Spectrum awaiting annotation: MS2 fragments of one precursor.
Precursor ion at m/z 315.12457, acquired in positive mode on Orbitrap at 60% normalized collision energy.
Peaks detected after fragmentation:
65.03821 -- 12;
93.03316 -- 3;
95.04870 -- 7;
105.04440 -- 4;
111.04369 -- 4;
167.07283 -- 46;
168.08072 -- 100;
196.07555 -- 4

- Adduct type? [M+H]+
- Deduce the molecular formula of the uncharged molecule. C19H14N4O
- Structure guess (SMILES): O=C(N(c1ccccc1)c1ccccc1)n1nnc2ccccc21
